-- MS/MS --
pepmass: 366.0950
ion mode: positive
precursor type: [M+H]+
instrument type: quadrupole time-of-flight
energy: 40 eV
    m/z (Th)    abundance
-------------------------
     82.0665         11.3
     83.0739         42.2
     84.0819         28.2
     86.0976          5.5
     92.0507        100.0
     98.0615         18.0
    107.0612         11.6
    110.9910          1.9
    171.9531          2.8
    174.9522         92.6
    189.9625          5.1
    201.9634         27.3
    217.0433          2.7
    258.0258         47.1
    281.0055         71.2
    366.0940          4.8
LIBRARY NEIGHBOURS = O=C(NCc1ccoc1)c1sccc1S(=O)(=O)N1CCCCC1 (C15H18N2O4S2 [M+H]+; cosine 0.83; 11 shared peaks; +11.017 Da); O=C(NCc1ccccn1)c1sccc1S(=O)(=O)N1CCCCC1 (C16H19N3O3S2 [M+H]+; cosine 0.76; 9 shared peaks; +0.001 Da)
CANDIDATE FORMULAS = C16H19N3O3S2 (+2.6 ppm), C10H20N7O2PS2 (+5.4 ppm), C15H14F2N5O2P (+6.6 ppm); 121 CHNOPSFCl formulas within 10 ppm
FORMULA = C16H19N3O3S2
SMILES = O=C(NCc1cccnc1)c1sccc1S(=O)(=O)N1CCCCC1
